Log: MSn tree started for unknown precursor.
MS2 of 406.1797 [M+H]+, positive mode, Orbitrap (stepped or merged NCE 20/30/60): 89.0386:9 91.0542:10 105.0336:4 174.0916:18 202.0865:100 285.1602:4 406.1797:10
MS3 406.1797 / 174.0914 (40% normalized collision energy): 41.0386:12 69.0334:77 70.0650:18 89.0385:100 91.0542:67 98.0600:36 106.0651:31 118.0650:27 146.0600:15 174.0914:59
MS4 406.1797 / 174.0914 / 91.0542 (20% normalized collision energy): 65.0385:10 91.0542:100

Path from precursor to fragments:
C20H28N3O4S+, minus C9H16N2O3S gives C11H12NO+, minus C4H5NO gives C7H7+
1. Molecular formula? C20H27N3O4S
2. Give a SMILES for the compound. O=C1CCCN1Cc1ccc(C(=O)N2CCCC(N3CCCS3(=O)=O)C2)cc1
